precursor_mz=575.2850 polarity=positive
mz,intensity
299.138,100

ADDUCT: [2M+Na]+
FORMULA: C15H20N2O3
FRAGMENTS: 299.138 C15H20N2NaO3+
INSTRUMENT: Bruker timsTOF Pro 2
COLLISION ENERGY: 20/40/60 eV combined
CCS: 253.8
